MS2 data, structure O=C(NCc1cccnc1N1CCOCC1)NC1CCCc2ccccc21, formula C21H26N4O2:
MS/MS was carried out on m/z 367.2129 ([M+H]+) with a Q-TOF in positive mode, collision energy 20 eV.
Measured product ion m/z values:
- 131.0862 | 11 "C10H11+"
- 165.1030 | 51 "C9H13N2O+"
- 177.1030 | 53 "C10H13N2O+"
- 220.1092 | 100 "C11H14N3O2+"
- 237.1359 | 13 "C11H17N4O2+"
- 367.2141 | 50 "C21H27N4O2+"
CCS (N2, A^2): 193.4
